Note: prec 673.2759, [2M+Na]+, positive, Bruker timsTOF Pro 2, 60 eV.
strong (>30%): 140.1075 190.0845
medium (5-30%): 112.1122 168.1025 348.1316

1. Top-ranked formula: C18H19N3O3
2. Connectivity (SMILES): O=C1CCCCCCN1Cc1nc(-c2cc3ccccc3o2)no1
